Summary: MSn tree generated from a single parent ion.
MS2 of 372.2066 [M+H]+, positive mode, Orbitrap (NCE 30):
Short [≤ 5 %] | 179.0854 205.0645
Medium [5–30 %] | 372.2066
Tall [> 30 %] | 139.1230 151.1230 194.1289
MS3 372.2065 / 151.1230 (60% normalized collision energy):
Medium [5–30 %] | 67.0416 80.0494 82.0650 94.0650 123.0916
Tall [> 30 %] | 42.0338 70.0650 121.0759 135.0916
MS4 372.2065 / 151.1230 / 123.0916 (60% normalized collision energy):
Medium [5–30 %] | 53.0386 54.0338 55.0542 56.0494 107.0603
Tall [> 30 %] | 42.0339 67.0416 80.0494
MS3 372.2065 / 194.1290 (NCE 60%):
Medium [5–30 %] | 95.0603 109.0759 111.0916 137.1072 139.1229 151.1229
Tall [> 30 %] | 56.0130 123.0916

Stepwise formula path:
C16H30N5O3S+, minus C7H15N3O3S gives C9H15N2+, minus C2H4 gives C7H11N2+
C16H30N5O3S+, minus C6H14N2O2S gives C10H16N3O+
Q: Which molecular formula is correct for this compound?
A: C16H29N5O3S
Q: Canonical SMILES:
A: S(N)(=O)(=O)CC1CCN(C(=O)NCc2c(CC)nn(C)c2CC)CC1
